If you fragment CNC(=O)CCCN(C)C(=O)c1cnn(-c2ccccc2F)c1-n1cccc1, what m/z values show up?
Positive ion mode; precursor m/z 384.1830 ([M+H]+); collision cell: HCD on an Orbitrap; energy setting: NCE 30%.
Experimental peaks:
**Strong (>30%)** 113.1069	254.0724
**Medium (5-30%)** 100.0753	220.0603
